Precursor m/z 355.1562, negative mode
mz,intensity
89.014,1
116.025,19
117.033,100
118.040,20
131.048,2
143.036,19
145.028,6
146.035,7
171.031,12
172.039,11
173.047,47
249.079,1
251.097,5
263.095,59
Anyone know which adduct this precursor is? [M-H]-. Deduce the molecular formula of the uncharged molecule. C22H20N4O. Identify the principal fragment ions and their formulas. 263.095 C15H11N4O-, 173.047 C8H5N4O-, 172.039 C8H4N4O-, 171.031 C8H3N4O-, 143.036 C7H3N4-, 118.040 C6H4N3-, 117.033 C8H5O-, 116.025 C6H2N3-. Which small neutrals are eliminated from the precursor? C7H8 (toluene) to 263.095. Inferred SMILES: c1cccc(CN(CCc2ccccc2)C(=O)c2cnc3[nH]cnc3c2)c1. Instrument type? Bruker timsTOF Pro 2. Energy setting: 60 eV. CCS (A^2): 193.0.
